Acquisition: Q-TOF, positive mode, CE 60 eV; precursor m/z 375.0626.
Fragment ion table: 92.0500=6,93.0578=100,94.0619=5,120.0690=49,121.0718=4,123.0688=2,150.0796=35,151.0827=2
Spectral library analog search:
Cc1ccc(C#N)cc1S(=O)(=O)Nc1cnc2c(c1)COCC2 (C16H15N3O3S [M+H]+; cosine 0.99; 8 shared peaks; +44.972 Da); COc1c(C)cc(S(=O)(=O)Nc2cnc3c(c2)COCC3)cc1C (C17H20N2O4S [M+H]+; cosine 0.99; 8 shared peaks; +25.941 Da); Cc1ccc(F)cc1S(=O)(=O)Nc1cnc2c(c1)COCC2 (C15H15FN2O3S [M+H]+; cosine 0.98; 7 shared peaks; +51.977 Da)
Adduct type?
[M+H]+
Which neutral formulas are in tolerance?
C13H8ClFN10O (-0.5 ppm), C10H17ClFN4O6P (-1.3 ppm), C15H13F3N2O4S (+1.4 ppm), C8H18Cl2F2N4O6 (-4.9 ppm), C12H13F2N6O2PS (+7.2 ppm); 185 CHNOPSFCl formulas within 10 ppm
What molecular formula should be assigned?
C15H13F3N2O4S
Write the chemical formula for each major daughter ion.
93.0578 C6H7N+, 92.0500 C6H6N+
Which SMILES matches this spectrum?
O=S(=O)(Nc1cnc2c(c1)COCC2)c1cccc(OC(F)(F)F)c1
Title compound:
N-{5H,7H,8H-pyrano[4,3-b]pyridin-3-yl}-3-(trifluoromethoxy)benzene-1-sulfonamide
